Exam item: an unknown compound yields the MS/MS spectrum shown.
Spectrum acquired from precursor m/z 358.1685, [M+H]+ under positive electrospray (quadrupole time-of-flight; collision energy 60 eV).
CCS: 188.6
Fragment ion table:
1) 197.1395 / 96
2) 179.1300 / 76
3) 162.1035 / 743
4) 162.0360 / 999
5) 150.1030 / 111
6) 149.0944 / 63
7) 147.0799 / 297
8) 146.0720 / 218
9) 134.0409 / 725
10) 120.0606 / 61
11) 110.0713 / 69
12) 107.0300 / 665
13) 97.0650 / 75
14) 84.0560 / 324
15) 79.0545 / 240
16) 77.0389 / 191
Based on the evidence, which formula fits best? C18H20FN5O2. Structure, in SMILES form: Cn1cnnc1C1CC(O)C(CNC(=O)c2cc3cc(F)ccc3[nH]2)C1.
